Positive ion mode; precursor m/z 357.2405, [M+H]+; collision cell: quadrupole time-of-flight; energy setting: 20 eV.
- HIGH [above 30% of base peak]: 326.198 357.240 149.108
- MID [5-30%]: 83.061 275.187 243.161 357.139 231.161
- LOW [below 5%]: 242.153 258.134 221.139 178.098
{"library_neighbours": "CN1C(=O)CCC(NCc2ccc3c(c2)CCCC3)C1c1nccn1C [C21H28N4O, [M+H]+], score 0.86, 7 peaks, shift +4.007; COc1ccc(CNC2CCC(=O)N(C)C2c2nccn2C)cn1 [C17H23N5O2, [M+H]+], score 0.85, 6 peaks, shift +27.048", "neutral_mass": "356.2325", "formula": "C19H28N6O", "fragments": "326.198 C18H24N5O+; 149.108 C9H13N2+; 83.061 C4H7N2+", "groups": "lactam; secondary amine; imidazole; pyrazole", "smiles": "C1CCCC1n1nccc1CNC1CCC(=O)N(C)C1c1nccn1C"}
